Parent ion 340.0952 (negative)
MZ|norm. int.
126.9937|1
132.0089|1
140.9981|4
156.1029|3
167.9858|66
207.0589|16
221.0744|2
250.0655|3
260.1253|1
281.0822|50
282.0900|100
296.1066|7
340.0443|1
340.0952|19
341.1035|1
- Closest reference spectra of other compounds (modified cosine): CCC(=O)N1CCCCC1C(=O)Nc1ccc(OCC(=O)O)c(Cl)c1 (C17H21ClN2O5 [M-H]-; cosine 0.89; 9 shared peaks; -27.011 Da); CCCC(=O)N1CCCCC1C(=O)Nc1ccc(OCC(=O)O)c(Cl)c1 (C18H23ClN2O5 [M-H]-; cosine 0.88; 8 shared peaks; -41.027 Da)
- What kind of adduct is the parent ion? [M-H]-
- Based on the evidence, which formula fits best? C16H20ClNO5
- Structure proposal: COC1(C(=O)Nc2ccc(OCC(=O)O)c(Cl)c2)CCCCC1
- Name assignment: 2-[2-chloro-4-(1-methoxycyclohexaneamido)phenoxy]acetic acid
- Instrument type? Bruker timsTOF Pro 2
- Energy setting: 20/40/60 eV combined
- Collision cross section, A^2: 203.8
